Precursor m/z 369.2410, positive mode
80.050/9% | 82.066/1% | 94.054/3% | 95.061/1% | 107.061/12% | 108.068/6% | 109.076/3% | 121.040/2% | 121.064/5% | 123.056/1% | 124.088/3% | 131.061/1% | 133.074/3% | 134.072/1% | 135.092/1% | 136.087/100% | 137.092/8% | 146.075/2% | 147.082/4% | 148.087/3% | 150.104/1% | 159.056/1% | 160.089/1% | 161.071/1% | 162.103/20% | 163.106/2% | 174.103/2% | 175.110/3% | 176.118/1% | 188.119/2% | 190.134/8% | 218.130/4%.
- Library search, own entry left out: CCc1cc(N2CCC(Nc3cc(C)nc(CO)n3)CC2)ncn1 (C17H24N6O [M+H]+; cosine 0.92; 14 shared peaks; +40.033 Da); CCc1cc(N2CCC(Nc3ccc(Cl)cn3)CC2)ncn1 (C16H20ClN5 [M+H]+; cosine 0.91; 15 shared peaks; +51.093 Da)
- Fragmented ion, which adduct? [M+H]+
- Molecular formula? C20H28N6O
- Calculate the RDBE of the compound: 10
- Connectivity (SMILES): CCCNC(=O)c1ccc(NC2CCN(c3cc(CC)ncn3)CC2)nc1
- Which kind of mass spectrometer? Bruker timsTOF Pro 2
- Which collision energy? 60 eV
